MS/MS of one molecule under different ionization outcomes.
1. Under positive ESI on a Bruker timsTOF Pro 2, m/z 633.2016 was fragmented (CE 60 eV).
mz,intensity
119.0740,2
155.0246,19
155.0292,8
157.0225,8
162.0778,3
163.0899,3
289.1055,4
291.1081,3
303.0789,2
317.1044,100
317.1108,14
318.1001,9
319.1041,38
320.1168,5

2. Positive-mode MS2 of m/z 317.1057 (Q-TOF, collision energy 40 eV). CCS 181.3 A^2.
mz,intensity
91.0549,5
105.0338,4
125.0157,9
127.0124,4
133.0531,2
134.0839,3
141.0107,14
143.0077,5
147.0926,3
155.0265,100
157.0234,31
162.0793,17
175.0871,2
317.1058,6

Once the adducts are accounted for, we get 316.0972 from 633.2016 as [2M+H]+, 316.0984 from 317.1057 as [M+H]+.
Formula: C17H17ClN2O2
Fragments: from the [2M+H]+ precursor, 317.1044 C17H18ClN2O2+
Smiles: COc1cc(CNc2ccc3c(c2)CCNC3=O)ccc1Cl
